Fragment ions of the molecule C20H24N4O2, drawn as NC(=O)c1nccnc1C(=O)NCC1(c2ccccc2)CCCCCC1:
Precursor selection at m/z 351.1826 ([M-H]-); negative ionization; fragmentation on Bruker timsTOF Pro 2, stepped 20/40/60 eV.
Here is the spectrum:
#m/z | Relative | Ion
104.025 | 2 | C5H2N3-
122.035 | 4 | C5H4N3O-
135.044 | 6 | 
308.177 | 100 | C19H22N3O-
333.173 | 7 | C20H21N4O-
351.183 | 44 | C20H23N4O2-
CCS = 189.6
